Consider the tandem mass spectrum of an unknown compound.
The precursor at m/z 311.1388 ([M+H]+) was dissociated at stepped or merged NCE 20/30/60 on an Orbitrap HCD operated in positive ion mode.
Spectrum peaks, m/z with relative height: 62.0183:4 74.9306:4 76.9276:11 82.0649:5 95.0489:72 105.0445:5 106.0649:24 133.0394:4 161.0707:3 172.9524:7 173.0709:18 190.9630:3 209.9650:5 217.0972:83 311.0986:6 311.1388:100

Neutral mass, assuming [M+H]+: 311.1388 - 1.0073 = 310.1315 Da.
We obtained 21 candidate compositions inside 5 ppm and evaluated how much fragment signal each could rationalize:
C18H18N2O3 -0.7 ppm, 87%
C13H19ClN6O +2.1 ppm, 87%
C11H18N8OS -2.9 ppm, 88%
Tied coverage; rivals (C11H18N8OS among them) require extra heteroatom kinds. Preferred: C18H18N2O3, -0.7 ppm, RDBE 11.
Breaking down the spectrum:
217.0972 C12H13N2O2+, loss of C6H6O
173.0709 C10H9N2O+, loss of C8H10O2
161.0707 C9H9N2O+, loss of C9H10O2
133.0394 C7H5N2O+, loss of C11H14O2
106.0649 C7H8N+, loss of C11H11NO3
105.0445 C6H5N2+, loss of C12H14O3
95.0489 C6H7O+, loss of C12H12N2O2
82.0649 C5H8N+, loss of C13H11NO3
Explained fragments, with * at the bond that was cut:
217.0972 *C(=O)Nc1ccc(N2CCCCC2=O)cc1
95.0489 *Oc1ccccc1
The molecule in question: phenyl N-[4-(2-oxopiperidin-1-yl)phenyl]carbamate (C18H18N2O3), SMILES O=C(Nc1ccc(N2CCCCC2=O)cc1)Oc1ccccc1.
